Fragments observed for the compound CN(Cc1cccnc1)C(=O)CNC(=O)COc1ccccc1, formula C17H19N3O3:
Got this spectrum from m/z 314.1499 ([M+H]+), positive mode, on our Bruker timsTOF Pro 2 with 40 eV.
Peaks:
186.093 6
186.088 7
146.060 5 C9H8NO+
135.092 11 C8H11N2+
123.093 28 C7H11N2+
107.051 60 C7H7O+
94.066 67 C6H8N+
93.058 6 C6H7N+
92.050 100 C6H6N+
79.055 14 C6H7+
77.039 9 C6H5+
65.040 5 C5H5+
CCS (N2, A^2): 163.3
